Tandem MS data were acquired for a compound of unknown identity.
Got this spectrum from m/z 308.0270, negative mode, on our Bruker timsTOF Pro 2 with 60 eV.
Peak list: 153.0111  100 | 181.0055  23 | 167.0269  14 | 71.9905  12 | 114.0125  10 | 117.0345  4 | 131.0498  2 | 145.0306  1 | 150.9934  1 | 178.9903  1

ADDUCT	[M-H]-
FORMULA	C13H12ClN3O2S
SMILES	Cc1nsc(NC(=O)C2COc3ccc(Cl)cc3C2)n1
